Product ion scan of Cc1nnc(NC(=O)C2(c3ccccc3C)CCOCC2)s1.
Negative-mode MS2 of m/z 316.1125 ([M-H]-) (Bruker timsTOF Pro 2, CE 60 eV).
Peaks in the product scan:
68.0009=27.9
69.0084=10.7
72.9850=4.3
114.0099=3.1
121.0402=6.5
129.0703=2.3
143.0468=2.2
144.0493=2.1
151.0493=2.6
175.1131=2.8
201.0855=2.7
201.0912=17.6
243.1139=100.0
244.1255=2.8
